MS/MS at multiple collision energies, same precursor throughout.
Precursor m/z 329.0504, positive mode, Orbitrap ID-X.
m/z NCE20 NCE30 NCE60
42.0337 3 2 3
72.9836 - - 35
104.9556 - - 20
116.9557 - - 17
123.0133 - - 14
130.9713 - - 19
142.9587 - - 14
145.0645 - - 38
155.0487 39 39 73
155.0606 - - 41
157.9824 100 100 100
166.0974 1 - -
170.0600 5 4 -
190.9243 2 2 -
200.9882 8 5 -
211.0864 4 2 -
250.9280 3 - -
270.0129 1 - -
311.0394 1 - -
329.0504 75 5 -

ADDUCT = [M+H]+
FRAGMENTS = 157.9824 C6H5ClNS+; 155.0487 C11H7O+; 142.9587 C5H2ClNS+; 123.0133 C6H5NS+; 116.9557 C4H2ClS+
FORMULA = C17H13ClN2OS
SMILES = CC(=NNC(=O)c1cccc2ccccc12)c1ccc(Cl)s1
